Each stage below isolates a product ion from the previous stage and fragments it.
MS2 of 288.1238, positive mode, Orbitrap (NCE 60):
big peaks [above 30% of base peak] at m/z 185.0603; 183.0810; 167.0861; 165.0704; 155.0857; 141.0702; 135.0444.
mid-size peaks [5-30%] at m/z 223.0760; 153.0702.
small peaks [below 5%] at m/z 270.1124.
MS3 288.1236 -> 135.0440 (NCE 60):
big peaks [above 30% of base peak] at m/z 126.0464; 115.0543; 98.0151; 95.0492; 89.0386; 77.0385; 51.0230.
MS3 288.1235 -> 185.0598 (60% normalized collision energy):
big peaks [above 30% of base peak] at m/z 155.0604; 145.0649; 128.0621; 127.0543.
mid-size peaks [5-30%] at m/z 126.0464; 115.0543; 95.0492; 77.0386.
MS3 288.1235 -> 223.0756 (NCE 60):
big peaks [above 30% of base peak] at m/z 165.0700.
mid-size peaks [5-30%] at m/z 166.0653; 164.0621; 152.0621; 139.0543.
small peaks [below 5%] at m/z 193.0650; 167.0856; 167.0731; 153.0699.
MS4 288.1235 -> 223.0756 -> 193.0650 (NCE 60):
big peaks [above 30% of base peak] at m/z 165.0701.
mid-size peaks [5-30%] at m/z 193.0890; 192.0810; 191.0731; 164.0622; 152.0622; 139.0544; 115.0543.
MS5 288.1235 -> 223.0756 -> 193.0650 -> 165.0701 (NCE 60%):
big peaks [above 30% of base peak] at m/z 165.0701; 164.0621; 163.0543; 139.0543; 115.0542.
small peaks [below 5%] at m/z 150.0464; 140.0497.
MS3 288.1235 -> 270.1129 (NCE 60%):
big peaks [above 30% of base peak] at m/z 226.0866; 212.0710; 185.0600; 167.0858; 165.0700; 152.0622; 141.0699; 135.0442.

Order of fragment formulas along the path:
C16H18NO4+ -(C8H11NO2)-> C8H7O2+
C16H18NO4+ -(C4H9NO2)-> C12H9O2+
C16H18NO4+ -(CH7NO2)-> C15H11O2+ -(CH2O)-> C14H9O+ -(CO)-> C13H9+
C16H18NO4+ -(H2O)-> C16H16NO3+
Question: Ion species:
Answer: [M+H]+
Question: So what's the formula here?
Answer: C16H17NO4
Question: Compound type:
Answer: Organoheterocyclic compounds > Benzazepines
Question: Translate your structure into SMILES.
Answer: OC1C=C2C3CN(Cc4cc5c(cc43)OCO5)C2CC1O
Question: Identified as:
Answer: Hippagine
Question: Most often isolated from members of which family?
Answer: Amaryllidaceae
